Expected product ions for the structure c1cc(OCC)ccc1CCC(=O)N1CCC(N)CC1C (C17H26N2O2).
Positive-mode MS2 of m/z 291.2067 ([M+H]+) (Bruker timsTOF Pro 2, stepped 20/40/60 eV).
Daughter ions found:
{"ms2": [[291.2065, 40, "C17H27N2O2+"], [274.1804, 6, "C17H24NO2+"], [248.1280, 2], [191.0713, 2], [135.0809, 32, "C9H11O+"], [115.1231, 38, "C6H15N2+"], [107.0493, 75, "C7H7O+"], [98.0965, 100, "C6H12N+"], [79.0542, 2, "C6H7+"], [77.0384, 9, "C6H5+"], [69.0696, 2, "C5H9+"]]}
